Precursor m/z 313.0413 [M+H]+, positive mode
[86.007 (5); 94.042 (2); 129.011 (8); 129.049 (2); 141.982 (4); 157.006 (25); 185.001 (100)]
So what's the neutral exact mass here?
312.0335
Formula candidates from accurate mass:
C13H13ClN2O3S (+1.5 ppm), C9H12O12 (+3.7 ppm), C7H14F2O9S (+4.4 ppm), C7H13F4N2O3PS (+6.3 ppm), C14H3F3N6 (-10.0 ppm); 91 CHNOPSFCl formulas within 10 ppm
Neutral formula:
C13H13ClN2O3S
Interpreted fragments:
185.001 C8H6ClO3+, 157.006 C7H6ClO2+, 86.007 C3H4NS+
What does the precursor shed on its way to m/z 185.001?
C5H8N2S
Annotated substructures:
amide, phenol, methoxy, benzene ring, thiazole, aryl chloride
Proposed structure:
COc1cc(C(=O)N(C)Cc2nccs2)cc(Cl)c1O
Which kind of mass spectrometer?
Bruker timsTOF Pro 2
Collision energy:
40 eV
Collision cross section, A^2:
171.5
